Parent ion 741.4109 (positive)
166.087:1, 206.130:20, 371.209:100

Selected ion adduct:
[2M+H]+
Mass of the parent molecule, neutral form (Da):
370.2005
Proposed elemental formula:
C20H26N4O3
Exercise: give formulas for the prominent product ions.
371.209 C20H27N4O3+, 206.130 C11H16N3O+
Which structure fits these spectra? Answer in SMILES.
C1c2ccc(O)cc2OCCN1C(=O)Nc1cn(C)nc1C1CCCCC1
Library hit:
N-(3-cyclohexyl-1-methyl-1H-pyrazol-4-yl)-8-hydroxy-2,3,4,5-tetrahydro-1,4-benzoxazepine-4-carboxamide
Which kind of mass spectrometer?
Bruker timsTOF Pro 2
Energy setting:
20/40/60 eV combined
CCS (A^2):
268.9
